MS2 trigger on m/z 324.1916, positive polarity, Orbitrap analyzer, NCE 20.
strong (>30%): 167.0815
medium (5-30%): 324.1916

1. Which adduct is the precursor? [M+H]+
2. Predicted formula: C16H25N3O4
3. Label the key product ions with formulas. 167.0815 C8H11N2O2+
4. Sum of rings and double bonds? 6
5. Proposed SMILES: CCOC(=O)C1CCN(C(=O)c2cn(CC)nc2OCC)CC1
